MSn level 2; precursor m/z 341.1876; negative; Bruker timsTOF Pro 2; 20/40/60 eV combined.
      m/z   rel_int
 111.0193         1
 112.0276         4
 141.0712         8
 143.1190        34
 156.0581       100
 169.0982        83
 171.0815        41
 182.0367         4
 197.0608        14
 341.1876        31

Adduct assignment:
[M-H]-
Formula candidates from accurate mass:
C20H26N2O3 (+1.6 ppm), C17H33ClF2S (-3.2 ppm), C15H24F2N6O (-9.0 ppm); 39 CHNOPSFCl formulas within 10 ppm
Proposed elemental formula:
C20H26N2O3
Degree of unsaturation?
9
What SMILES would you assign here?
COc1ccc2cccc(CC(=O)NC(C)(CC(C)C)C(N)=O)c2c1
